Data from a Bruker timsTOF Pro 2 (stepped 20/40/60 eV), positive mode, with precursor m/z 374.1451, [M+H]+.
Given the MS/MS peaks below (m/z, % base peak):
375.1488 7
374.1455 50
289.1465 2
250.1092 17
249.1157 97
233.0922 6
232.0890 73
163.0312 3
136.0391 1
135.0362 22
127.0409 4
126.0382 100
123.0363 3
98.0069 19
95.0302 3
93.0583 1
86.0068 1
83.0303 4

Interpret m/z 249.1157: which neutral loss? C6H7NS. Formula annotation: C18H20FN5OS. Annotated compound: 1-(2-fluorophenyl)-5-propyl-N-[1-(1,3-thiazol-2-yl)propyl]-1H-1,2,4-triazole-3-carboxamide. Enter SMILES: CCCc1nc(C(=O)NC(CC)c2nccs2)nn1-c1ccccc1F.
